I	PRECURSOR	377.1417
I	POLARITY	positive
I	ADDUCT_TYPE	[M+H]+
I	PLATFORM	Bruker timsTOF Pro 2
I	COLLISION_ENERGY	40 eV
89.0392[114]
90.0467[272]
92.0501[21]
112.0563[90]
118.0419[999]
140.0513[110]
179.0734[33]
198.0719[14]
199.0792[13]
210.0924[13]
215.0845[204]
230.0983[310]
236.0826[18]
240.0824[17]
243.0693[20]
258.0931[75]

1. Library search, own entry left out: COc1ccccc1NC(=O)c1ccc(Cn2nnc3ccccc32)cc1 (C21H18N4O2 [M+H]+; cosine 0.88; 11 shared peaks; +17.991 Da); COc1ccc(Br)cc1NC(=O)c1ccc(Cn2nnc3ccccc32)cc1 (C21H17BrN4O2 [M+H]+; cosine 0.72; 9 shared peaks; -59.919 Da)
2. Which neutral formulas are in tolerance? C21H17FN4O2 (+2.3 ppm), C13H27ClFN2O5P (+3.7 ppm), C19H25N2O2PS (-8.0 ppm); 123 CHNOPSFCl formulas within 10 ppm
3. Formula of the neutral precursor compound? C21H17FN4O2
4. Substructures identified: amide; methoxy; benzene ring; aryl fluoride
5. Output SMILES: COc1cc(F)ccc1NC(=O)c1ccc(Cn2nnc3ccccc32)cc1
